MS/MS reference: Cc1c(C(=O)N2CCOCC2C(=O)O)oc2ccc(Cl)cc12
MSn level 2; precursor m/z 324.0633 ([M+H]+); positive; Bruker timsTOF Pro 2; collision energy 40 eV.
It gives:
# Major (>30%)
193.0054 [C10H6ClO2+]
# Moderate (5-30%)
102.0467 [C8H6+]	137.0156 [C8H6Cl+]
# Minor (<5%)
101.0390 [C8H5+]	149.0157 [C9H6Cl+]	165.0109 [C9H6ClO+]
CCS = 170.5
